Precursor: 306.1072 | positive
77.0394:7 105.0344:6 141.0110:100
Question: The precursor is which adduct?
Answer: [M+H]+
Question: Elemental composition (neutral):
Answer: C14H18ClF2NO2
Question: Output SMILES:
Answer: OCC1CCC(NCc2ccc(OC(F)F)c(Cl)c2)C1
Question: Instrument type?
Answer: Bruker timsTOF Pro 2
Question: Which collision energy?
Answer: 60 eV
Question: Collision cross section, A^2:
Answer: 170.8
